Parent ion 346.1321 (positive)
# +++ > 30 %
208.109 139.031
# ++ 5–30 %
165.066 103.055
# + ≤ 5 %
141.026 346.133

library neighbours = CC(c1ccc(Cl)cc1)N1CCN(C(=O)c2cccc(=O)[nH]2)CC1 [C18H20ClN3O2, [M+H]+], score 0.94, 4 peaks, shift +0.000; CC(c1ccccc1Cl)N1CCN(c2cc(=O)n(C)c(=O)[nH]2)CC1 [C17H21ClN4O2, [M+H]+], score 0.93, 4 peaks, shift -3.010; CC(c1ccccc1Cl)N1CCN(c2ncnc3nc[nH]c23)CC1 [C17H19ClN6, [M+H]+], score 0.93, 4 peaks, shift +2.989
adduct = [M+H]+
neutral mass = 345.1244
candidate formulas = C18H20ClN3O2 (+1.2 ppm), C11H25ClFN5S2 (+7.0 ppm), C12H27NO6S2 (-9.1 ppm); 64 CHNOPSFCl formulas within 10 ppm
formula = C18H20ClN3O2
fragments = 208.109 C10H14N3O2+; 165.066 C8H9N2O2+; 139.031 C8H8Cl+; 103.055 C8H7+
groups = amide; tertiary amine; benzene ring; pyridine; piperazine; aryl chloride
smiles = CC(c1ccc(Cl)cc1)N1CCN(C(=O)c2cc[nH]c(=O)c2)CC1
instrument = Bruker timsTOF Pro 2
collision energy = 20 eV
ccs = 189.6
